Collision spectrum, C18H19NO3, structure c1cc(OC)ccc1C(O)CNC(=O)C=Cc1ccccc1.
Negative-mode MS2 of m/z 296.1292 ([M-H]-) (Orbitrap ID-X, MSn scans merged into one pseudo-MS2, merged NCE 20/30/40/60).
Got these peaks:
52.019,20 "C3H2N-"|103.055,15 "C8H7-"|130.066,53 "C9H8N-"|160.076,100 "C10H10NO-"|296.127,55 "C18H18NO3-"
